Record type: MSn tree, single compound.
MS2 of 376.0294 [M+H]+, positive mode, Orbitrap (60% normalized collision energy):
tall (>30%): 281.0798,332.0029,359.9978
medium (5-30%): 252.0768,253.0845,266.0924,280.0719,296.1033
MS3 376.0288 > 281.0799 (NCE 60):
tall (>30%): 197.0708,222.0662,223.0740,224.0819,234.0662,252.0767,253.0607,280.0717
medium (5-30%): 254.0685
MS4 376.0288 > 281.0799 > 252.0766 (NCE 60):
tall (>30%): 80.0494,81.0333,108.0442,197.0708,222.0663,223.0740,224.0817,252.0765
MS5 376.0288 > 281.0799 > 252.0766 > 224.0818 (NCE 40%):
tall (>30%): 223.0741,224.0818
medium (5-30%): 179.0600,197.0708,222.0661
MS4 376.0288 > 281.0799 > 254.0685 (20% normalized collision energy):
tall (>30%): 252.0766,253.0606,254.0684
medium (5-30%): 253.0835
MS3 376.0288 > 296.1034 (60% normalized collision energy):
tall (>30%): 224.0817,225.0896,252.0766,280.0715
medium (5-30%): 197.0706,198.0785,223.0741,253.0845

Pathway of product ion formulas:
C16H15BrN3O3+ -(CH4Br)-> C15H11N3O3+ -(CHO)-> C14H10N3O2+ -(CO)-> C13H10N3O+
C16H15BrN3O3+ -(CH4Br)-> C15H11N3O3+ -(CHN)-> C14H10N2O3+
C16H15BrN3O3+ -(BrH)-> C16H14N3O3+
formula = C16H14BrN3O3
smiles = COc1cc2ncnc(Nc3ccc(O)c(Br)c3)c2cc1OC
name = WHI-P154
